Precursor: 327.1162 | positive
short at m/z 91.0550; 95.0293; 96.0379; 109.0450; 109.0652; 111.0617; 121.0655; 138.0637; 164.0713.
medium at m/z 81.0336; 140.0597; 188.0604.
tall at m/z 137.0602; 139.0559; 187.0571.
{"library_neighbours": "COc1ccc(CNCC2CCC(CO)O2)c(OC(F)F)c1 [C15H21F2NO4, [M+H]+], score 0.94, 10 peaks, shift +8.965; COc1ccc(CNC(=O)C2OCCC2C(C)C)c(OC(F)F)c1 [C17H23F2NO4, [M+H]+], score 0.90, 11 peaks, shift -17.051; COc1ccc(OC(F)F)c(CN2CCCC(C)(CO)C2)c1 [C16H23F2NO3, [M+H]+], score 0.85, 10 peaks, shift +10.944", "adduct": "[M+H]+", "formula": "C15H16F2N2O4", "smiles": "COc1ccc(CNC(=O)NCc2ccco2)c(OC(F)F)c1", "name": "1-{[2-(difluoromethoxy)-4-methoxyphenyl]methyl}-3-[(furan-2-yl)methyl]urea", "instrument": "Bruker timsTOF Pro 2", "collision_energy": "40 eV", "ccs": "192.7"}
